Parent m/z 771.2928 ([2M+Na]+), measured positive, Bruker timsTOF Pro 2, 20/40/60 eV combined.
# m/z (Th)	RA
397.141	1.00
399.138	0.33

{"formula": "C19H23ClN4O2"}
